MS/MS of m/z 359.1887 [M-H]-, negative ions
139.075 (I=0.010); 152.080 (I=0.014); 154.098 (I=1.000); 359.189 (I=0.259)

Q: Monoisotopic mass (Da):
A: 360.1962
Q: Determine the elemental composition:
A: C19H25FN4O2
Q: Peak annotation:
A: 154.098 C7H12N3O-
Q: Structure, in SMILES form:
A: COCCc1cc(NC(=O)N2CCCC2Cc2cccc(F)c2)n(C)n1
Q: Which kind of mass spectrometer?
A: Bruker timsTOF Pro 2
Q: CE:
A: 20 eV
Q: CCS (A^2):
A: 205.2
